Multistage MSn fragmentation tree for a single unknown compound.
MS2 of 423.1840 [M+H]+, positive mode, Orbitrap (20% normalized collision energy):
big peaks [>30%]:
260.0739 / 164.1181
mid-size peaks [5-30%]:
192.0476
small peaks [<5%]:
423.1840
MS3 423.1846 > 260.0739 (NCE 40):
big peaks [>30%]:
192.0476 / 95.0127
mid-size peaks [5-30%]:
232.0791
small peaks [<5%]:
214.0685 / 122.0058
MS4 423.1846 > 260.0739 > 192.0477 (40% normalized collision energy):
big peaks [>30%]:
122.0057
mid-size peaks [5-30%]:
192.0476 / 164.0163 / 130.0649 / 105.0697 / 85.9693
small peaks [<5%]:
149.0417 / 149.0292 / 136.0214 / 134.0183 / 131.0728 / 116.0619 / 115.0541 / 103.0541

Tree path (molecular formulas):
C23H27N4O2S+ -(C9H13N3)-> C14H14NO2S+ -(C4H4O)-> C10H10NOS+
Question: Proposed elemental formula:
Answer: C23H26N4O2S
Question: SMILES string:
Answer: O=C(Nc1sc2c(c1CN1CCN(c3ccccn3)CC1)CCCC2)c1ccco1
